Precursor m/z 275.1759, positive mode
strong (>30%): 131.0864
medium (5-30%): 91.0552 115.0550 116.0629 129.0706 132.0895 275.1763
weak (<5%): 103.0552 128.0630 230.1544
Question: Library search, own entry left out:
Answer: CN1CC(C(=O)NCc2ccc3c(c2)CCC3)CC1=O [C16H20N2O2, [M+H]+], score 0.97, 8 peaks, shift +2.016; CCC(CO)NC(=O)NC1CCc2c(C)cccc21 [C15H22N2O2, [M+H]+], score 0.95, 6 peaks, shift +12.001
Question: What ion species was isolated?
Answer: [M+H]+
Question: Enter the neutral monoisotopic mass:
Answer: 274.1681
Question: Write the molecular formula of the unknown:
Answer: C16H22N2O2
Question: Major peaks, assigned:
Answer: 131.0864 C10H11+; 116.0629 C9H8+; 91.0552 C7H7+
Question: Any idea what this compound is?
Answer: (2R,3S)-4-[(2,3-dihydro-1H-inden-5-yl)methyl]-2-methylmorpholine-3-carboxamide
Question: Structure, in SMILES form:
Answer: CC1OCCN(Cc2ccc3c(c2)CCC3)C1C(N)=O
Question: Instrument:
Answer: Bruker timsTOF Pro 2
Question: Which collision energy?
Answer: stepped 20/40/60 eV
Question: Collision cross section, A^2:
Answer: 166.5
